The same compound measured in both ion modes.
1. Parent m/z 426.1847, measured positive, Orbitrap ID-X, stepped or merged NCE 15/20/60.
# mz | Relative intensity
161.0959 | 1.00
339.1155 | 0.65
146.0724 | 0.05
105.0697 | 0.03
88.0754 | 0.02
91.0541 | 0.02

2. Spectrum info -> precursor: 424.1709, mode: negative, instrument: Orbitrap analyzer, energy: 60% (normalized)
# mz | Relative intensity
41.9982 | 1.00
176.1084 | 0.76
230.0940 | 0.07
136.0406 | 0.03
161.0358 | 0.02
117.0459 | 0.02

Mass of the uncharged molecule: 425.1774 from 426.1847 as [M+H]+; 425.1782 from 424.1709 as [M-H]-.
formula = C23H27N3O3S
fragments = from the [M+H]+ precursor, 339.1155 C19H19N2O2S+; 161.0959 C11H13O+; 146.0724 C10H10O+
smiles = CC(C)(C)c1ccc(C(=O)NC(=S)Nc2ccccc2C(=O)N2CCOCC2)cc1
